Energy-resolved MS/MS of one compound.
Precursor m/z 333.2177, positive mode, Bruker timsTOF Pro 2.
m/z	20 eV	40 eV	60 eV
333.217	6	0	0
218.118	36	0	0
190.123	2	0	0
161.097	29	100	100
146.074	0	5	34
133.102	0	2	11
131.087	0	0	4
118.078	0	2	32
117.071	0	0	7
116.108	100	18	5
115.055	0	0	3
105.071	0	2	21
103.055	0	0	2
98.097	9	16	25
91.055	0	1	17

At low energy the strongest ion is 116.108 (C6H14NO+), but at high energy 161.097 (C11H13O+) outgrows it.
{"adduct": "[M+H]+", "formula": "C19H28N2O3", "smiles": "OC1CCCN(C(=O)CNC(=O)c2ccc(C(C)(C)C)cc2)C1C"}
